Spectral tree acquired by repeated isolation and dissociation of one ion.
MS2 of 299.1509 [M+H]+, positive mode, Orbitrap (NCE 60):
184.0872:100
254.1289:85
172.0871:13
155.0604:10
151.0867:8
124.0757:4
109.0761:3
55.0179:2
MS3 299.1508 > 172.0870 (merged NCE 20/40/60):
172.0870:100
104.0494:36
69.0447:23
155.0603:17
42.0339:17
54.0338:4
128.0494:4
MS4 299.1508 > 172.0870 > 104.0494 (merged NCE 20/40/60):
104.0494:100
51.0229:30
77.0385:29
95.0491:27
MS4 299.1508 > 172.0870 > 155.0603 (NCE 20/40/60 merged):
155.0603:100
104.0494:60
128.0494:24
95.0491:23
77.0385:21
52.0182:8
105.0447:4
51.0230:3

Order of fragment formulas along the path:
C16H19N4O2+ -(C6H9NO2)-> C10H10N3+ -(H3N)-> C10H7N2+
Based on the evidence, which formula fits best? C16H18N4O2. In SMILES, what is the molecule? NC(=O)C1(O)CCN(c2ccnc(-c3ccccc3)n2)CC1.
